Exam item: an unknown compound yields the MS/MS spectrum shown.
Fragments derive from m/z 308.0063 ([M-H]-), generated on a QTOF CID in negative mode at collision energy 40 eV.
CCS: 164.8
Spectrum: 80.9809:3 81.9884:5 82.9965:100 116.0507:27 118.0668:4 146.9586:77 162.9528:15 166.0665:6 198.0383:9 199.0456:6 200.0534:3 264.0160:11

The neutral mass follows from [M-H]- as 308.0063 + 1.0073 = 309.0136 Da.
70 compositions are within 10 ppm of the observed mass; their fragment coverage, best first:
C12H9FN3O2PS -0.4 ppm, 100%
C10H12FNO5S2 -1.7 ppm, 100%
C13H11NO4S2 +2.0 ppm, 100%
C9H10F2N3O3PS -4.1 ppm, 100%
Result: C13H11NO4S2 (+2.0 ppm, RDBE 9). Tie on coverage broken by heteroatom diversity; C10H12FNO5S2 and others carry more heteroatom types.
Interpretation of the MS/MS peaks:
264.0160 C12H10NO2S2-, loss of carbon dioxide (CO2)
146.9586 C4H3O2S2-, loss of C9H7NO2
118.0668 C8H8N-, loss of C5H2O4S2
116.0507 C8H6N-, loss of C5H4O4S2
82.9965 C4H3S-, loss of C9H7NO4S
81.9884 C4H2S-, loss of C9H8NO4S
Product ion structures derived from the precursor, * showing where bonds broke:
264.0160 *c1cccc2c1N(S(=O)(=O)c1ccsc1)CC2
146.9586 *S(=O)(=O)c1ccsc1
118.0668 *c1cccc2c1N(*)CC2
116.0507 *c1cccc2c1N(*)CC2
On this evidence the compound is 1-(thiophene-3-sulfonyl)-2,3-dihydro-1H-indole-7-carboxylic acid (C13H11NO4S2), SMILES O=C(O)c1cccc2c1N(S(=O)(=O)c1ccsc1)CC2.
